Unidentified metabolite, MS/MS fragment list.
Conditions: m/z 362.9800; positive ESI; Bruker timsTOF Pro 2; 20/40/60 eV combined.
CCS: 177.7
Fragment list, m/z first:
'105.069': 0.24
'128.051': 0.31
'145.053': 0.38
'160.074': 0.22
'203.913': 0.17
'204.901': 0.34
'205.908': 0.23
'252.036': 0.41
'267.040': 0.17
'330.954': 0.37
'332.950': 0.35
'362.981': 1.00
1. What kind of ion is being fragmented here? [M+H]+
2. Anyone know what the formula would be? C15H11BrN2O2S
3. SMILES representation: COc1ccccc1C=Cc1nc2sc(Br)cc2c(=O)[nH]1
